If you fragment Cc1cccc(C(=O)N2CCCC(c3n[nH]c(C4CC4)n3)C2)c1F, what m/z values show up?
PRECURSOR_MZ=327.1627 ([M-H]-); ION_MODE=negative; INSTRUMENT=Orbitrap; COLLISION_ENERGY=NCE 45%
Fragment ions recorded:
41.0141(24%),
41.9981(89%) (CNO-),
66.0344(20%) (C4H4N-),
89.0391(16%) (C7H5-),
107.0610(69%) (C6H7N2-),
109.0454(39%) (C7H6F-),
121.0641(31%) (C6H7N3-),
134.0718(12%) (C7H8N3-),
146.0606(14%) (C9H8NO-),
160.0875(19%) (C9H10N3-),
162.1031(55%) (C9H12N3-),
174.1030(24%) (C10H12N3-),
189.1138(17%) (C10H13N4-),
217.1089(31%) (C11H13N4O-),
238.0980(18%),
281.1481(22%),
307.1561(28%) (C18H19N4O-),
327.1625(100%) (C18H20FN4O-)
